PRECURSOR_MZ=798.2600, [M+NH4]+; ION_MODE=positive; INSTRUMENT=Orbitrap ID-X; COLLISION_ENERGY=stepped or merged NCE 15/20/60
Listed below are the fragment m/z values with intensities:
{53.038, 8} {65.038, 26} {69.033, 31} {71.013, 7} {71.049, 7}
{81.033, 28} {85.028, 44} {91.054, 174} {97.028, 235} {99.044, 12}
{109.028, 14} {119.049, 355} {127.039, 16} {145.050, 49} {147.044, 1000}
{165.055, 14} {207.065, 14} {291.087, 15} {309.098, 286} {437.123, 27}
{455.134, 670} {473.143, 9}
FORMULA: C39H40O17
SMILES: O=C(C=Cc1ccc(O)cc1)OCC1OC(OC2(CO)OC(CO)C(OC(=O)C=Cc3ccc(O)cc3)C2O)C(OC(=O)C=Cc2ccc(O)cc2)C(O)C1O
NAME: Myricadenin A
